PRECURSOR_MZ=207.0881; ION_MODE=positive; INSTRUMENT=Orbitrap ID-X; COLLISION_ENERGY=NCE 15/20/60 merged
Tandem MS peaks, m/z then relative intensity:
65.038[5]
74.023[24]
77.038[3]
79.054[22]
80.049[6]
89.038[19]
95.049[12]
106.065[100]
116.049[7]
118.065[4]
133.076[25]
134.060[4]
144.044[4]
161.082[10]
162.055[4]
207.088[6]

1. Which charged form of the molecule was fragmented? [M+H]+
2. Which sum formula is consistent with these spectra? C9H10N4O2
3. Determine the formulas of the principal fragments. 162.055 C9H8NO2+; 161.082 C8H9N4+; 144.044 C9H6NO+; 134.060 C8H8NO+; 116.049 C8H6N+; 89.038 C7H5+; 79.054 C6H7+; 74.023 C2H4NO2+
4. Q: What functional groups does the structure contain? carboxylic acid, primary amine, benzene ring
5. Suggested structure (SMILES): [N-]=[N+]=Nc1ccc(CC(N)C(=O)O)cc1
6. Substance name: 4-Azido-L-phenylalanine
